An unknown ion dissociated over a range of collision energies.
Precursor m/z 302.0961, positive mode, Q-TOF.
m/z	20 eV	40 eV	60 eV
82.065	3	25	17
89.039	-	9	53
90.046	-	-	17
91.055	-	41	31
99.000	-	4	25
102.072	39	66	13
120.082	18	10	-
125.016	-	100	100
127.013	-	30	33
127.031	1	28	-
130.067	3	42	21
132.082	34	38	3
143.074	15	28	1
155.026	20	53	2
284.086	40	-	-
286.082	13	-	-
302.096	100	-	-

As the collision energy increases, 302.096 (C14H18ClFNO3+) gives way to 125.016 (C7H6Cl+) as the dominant ion.
1. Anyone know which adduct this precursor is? [M+H]+
2. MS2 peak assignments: 284.086 C14H16ClFNO2+; 155.026 C8H8ClO+; 143.074 C7H10FNO+; 132.082 C6H11FNO+; 130.067 C6H9FNO+; 127.031 C7H8Cl+; 125.016 C7H6Cl+; 120.082 C5H11FNO+
3. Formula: C14H17ClFNO3
4. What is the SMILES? Cc1cc(OCC(=O)N2CC(F)CC2CO)ccc1Cl
5. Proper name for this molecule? 2-(4-chloro-3-methylphenoxy)-1-[(2S,4S)-4-fluoro-2-(hydroxymethyl)pyrrolidin-1-yl]ethan-1-one
